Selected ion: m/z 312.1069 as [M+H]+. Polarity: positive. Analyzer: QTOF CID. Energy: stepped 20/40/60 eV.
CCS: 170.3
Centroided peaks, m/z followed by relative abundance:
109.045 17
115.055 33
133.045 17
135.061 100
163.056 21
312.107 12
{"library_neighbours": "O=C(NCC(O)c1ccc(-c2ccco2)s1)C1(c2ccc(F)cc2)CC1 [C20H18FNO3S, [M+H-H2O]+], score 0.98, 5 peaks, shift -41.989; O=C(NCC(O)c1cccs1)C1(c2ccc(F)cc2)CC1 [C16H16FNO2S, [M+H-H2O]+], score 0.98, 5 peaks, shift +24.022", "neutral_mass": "311.0991", "formula": "C15H18FNO3S", "fragments": "163.056 C10H8FO+, 135.061 C9H8F+, 133.045 C9H6F+, 115.055 C9H7+, 109.045 C7H6F+", "smiles": "O=C(NCC1CCS(=O)(=O)C1)C1(c2ccc(F)cc2)CC1"}
